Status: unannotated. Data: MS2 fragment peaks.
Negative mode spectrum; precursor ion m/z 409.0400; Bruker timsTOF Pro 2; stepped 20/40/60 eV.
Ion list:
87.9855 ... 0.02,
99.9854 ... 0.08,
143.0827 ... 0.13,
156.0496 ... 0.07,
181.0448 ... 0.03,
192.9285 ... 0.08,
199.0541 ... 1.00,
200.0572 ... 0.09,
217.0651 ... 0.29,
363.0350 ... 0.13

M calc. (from [M+HCOO]-): 409.0400 - 44.9982 = 364.0418 Da
165 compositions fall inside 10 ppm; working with C14H18Cl2N2O3S (+0.8 ppm; RDBE 6).
Key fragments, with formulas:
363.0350 C14H17Cl2N2O3S-, loss of formic acid from the adduct (CH2O2)
217.0651 C8H13N2O3S-, loss of C7H6Cl2O2
199.0541 C8H11N2O2S-, loss of C7H8Cl2O3
192.9285 C6H3Cl2OS-, loss of C9H16N2O4
143.0827 C6H11N2O2-, loss of C9H8Cl2O3S
Bond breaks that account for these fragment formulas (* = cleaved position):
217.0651 *S(=O)CCN1CCC(O)(C(N)=O)CC1
199.0541 *S(=O)CCN1CCC(*)(C(N)=O)CC1
192.9285 *S(=O)c1cc(Cl)ccc1Cl
143.0827 *N1CCC(O)(C(N)=O)CC1
ID: NC(=O)C1(O)CCN(CCS(=O)c2cc(Cl)ccc2Cl)CC1  FORMULA: C14H18Cl2N2O3S
